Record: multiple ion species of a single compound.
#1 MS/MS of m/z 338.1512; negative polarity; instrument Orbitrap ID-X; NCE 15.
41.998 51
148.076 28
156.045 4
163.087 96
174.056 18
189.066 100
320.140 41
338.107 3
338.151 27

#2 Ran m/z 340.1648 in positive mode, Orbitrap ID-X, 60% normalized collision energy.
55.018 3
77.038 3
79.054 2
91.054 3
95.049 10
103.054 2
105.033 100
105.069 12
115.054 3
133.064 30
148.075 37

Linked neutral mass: 339.1585 from 338.1512 as [M-H]-; 339.1575 from 340.1648 as [M+H]+
Elemental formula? C19H21N3O3. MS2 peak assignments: from the [M+H]+ precursor, 148.075 C9H10NO+; 133.064 C9H9O+; 115.054 C9H7+; 105.069 C8H9+; 105.033 C7H5O+. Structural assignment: O=C(NCCNC(=O)c1ccccc1)NC1c2ccccc2CC1O.
